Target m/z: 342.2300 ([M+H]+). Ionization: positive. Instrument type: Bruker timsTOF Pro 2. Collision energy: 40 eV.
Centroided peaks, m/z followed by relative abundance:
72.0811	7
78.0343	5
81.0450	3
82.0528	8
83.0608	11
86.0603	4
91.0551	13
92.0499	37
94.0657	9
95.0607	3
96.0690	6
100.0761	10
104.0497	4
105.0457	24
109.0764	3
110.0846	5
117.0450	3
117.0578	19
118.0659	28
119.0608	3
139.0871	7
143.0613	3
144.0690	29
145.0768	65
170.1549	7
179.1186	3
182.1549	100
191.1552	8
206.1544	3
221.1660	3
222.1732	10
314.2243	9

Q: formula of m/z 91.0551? C7H7+. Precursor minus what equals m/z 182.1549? C8H8N4. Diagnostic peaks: 100.0761 = methylene-morpholinium. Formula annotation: C19H27N5O. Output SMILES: c1cncc(Cn2cc(CN3CCOC(C4CCCCC4)C3)nn2)c1.
